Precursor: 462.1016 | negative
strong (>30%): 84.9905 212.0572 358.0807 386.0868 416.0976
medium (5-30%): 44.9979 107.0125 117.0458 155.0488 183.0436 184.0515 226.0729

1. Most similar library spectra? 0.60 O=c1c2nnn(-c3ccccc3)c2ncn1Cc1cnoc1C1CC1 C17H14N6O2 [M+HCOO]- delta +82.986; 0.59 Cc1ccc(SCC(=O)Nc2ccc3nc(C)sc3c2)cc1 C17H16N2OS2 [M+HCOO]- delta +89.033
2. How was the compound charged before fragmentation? [M+HCOO]-
3. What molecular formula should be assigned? C19H14F3N5O3
4. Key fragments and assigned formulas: 416.0976 C19H13F3N5O3-; 226.0729 C11H8N5O-; 212.0572 C10H6N5O-; 84.9905 CF3O-
5. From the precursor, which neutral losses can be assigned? CH2O2 (formic acid from the adduct) to 416.0976
6. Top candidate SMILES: n1nn(-c2ccccc2)c2ncn(CC(O)c3ccc(OC(F)(F)F)cc3)c(=O)c12
7. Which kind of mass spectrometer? Orbitrap ID-X
8. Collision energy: merged NCE 15/20/60
